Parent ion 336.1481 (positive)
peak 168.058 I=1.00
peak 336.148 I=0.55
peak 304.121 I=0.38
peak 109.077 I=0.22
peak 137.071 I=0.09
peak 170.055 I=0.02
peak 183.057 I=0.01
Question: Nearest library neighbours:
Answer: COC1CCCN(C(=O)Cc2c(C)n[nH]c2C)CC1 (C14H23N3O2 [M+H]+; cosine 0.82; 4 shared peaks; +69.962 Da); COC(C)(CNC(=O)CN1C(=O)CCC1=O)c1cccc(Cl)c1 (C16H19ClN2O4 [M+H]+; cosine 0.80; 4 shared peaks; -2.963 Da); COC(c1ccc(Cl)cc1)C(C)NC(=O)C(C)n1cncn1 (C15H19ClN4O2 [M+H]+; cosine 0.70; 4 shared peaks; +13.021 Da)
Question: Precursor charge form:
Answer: [M+H]+
Question: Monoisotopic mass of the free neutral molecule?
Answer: 335.1401
Question: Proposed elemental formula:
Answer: C17H22ClN3O2
Question: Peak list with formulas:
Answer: 304.121 C16H19ClN3O+; 168.058 C9H11ClN+; 137.071 C7H9N2O+; 109.077 C6H9N2+
Question: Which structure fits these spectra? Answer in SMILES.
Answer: COC(c1ccccc1Cl)C(C)NC(=O)Cc1c(C)n[nH]c1C
Question: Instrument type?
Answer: Bruker timsTOF Pro 2
Question: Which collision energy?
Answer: 20 eV
